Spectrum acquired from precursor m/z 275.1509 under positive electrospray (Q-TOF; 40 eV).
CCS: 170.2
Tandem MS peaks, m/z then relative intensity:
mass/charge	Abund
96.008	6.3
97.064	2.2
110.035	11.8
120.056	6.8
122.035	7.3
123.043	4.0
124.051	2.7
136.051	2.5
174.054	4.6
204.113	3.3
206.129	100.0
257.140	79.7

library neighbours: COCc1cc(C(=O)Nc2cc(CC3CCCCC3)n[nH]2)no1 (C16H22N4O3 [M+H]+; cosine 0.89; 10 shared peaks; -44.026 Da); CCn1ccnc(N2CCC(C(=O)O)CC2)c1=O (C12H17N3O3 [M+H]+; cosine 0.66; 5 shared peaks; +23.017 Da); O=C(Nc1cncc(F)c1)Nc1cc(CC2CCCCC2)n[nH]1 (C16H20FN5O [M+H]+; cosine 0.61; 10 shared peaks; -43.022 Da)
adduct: [M+H]+
neutral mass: 274.1430
candidate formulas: C9H21F3N4S (-1.0 ppm), C14H18N4O2 (+2.4 ppm), C12H23N2O3P (-3.7 ppm), C8H20F2N4O4 (-6.0 ppm), C11H22N4O2S (-9.9 ppm); 13 CHNOPSFCl formulas within 10 ppm
formula: C14H18N4O2
name: N-[3-(cyclohexylmethyl)-1H-pyrazol-5-yl]-1,2-oxazole-3-carboxamide
smiles: O=C(Nc1cc(CC2CCCCC2)n[nH]1)c1ccon1
